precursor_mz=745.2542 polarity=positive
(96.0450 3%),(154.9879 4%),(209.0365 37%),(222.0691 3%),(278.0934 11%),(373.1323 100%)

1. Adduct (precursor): [2M+H]+
2. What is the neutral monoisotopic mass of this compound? 372.1241
3. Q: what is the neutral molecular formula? C20H21ClN2O3
4. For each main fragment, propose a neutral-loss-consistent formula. 278.0934 C15H17ClNO2+, 222.0691 C12H13ClNO+, 209.0365 C11H10ClO2+
5. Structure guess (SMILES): O=C(c1ccc(OC2CCC2)cc1Cl)N1CCC(Oc2ccncc2)C1
6. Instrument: Bruker timsTOF Pro 2
7. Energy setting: 20/40/60 eV combined
8. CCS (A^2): 279.8
